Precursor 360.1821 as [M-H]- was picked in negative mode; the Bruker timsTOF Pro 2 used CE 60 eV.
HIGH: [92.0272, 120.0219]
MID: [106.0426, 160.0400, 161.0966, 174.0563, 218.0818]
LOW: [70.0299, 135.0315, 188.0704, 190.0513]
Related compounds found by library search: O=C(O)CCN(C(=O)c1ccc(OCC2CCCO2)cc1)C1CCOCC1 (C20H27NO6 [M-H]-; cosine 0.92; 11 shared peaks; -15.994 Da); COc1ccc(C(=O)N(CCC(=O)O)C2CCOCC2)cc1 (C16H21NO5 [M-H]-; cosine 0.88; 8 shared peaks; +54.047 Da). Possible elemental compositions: C20H27NO5 (+1.3 ppm), C15H28ClF4N3 (-3.9 ppm), C10H26ClF2N9O (-6.4 ppm), C12H30Cl2FN7 (-8.3 ppm); 44 CHNOPSFCl formulas within 10 ppm. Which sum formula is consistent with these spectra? C20H27NO5. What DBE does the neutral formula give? 8. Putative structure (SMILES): C1COCCC1N(CCC(=O)O)C(=O)c1ccc(OC2CCCC2)cc1.
